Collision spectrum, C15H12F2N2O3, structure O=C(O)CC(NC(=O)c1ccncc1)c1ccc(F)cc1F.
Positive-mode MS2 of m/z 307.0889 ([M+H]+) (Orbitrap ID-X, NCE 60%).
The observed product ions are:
Major (above 30% of base peak): 123.0552 [C6H7N2O+] 95.0603 [C5H7N2+] 80.0494 [C5H6N+] 79.0415 [C5H5N+] | Moderate (5-30%): 247.0681 [C13H9F2N2O+] 149.0346 143.0303 111.0314 108.0443 [C6H6NO+] 105.0446 [C6H5N2+] 96.0443 | Minor (below 5%): 219.0732 [C12H9F2N2+] 115.0353 [C6H5F2+] 107.0365 [C6H5NO+] 78.0337 [C5H4N+] 53.0385
